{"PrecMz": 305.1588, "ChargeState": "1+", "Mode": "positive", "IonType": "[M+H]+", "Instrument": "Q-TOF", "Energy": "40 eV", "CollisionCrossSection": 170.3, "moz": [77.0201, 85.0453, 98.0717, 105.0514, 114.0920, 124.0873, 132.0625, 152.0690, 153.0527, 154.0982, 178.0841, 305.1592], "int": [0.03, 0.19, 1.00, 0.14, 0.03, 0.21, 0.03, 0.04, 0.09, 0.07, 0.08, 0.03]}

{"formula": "C13H19F3N4O", "groups": "amide; trifluoromethyl", "smiles": "Cc1nc(C)n(C2CN(C(=O)CC(C)(C)C(F)(F)F)C2)n1"}
